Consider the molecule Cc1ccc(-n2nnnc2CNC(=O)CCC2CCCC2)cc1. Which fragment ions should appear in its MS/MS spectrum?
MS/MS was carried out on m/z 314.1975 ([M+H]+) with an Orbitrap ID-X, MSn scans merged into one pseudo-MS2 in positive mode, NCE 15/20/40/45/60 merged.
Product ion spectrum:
strong (>30%): 91.054 [C7H7+] 133.076 161.082 [C8H9N4+] 190.109 [C9H12N5+] 314.198 [C17H24N5O+]
medium (5-30%): 55.054 [C4H7+] 65.038 [C5H5+] 79.054 [C6H7+] 119.060 145.076 176.118 219.160
